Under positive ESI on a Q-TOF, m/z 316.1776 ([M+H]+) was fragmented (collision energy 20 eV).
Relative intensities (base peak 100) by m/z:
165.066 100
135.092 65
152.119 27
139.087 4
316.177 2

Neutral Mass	315.1695
Precursor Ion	C16H22N5O2+
Formula	C16H21N5O2
Rdbe	9
Smiles	COc1ccc(C)nc1NC(=O)NCc1cc(C2CC2)n(C)n1
